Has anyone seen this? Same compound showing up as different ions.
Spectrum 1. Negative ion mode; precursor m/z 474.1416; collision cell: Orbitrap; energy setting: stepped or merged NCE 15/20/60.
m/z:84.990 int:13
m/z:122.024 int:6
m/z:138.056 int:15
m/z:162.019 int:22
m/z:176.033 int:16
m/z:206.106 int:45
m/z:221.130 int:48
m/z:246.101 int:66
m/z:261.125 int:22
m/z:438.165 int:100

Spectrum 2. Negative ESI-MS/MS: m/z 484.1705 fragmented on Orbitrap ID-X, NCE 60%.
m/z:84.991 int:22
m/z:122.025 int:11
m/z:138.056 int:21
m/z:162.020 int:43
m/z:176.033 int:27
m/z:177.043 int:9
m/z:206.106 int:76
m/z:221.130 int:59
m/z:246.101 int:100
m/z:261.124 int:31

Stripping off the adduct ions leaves 439.1722 from 474.1416 as [M+Cl]-; 439.1723 from 484.1705 as [M+HCOO]-.
{"formula": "C21H24F3N3O4", "fragments": "from the [M+HCOO]- precursor, 261.124 C14H17N2O3-; 246.101 C13H14N2O3-; 221.130 C12H17N2O2-; 206.106 C11H14N2O2-; 162.020 C8H4NO3-", "smiles": "COc1cn(CC(=O)Nc2ccc(OC(F)(F)F)cc2)c(CN2CCCCC2)cc1=O"}
